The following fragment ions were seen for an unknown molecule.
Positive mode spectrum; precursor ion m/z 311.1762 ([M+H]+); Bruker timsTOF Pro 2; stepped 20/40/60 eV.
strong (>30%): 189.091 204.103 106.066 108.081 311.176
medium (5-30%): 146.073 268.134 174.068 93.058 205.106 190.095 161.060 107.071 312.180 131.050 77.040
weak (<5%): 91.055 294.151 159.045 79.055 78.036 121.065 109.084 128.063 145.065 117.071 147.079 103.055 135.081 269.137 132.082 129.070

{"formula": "C19H22N2O2", "groups": "methoxy; secondary amine; benzene ring; pyridine; furan", "smiles": "CC(NCc1cccnc1C)c1oc2ccc(OC)cc2c1C"}
